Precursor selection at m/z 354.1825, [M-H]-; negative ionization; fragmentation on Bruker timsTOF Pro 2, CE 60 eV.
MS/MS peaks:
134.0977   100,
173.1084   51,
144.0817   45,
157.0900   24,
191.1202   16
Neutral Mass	355.1896
Precursor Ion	C20H24N3O3-
Fragments	173.1084 C11H13N2-, 144.0817 C10H10N-, 134.0977 C9H12N-
Formula	C20H25N3O3
Rdbe	10
Groups	amide; methoxy; urea; benzene ring
Name	2-({[(3-methoxyphenyl)methyl]carbamoyl}amino)-N-(2,4,6-trimethylphenyl)acetamide
Smiles	COc1cccc(CNC(=O)NCC(=O)Nc2c(C)cc(C)cc2C)c1
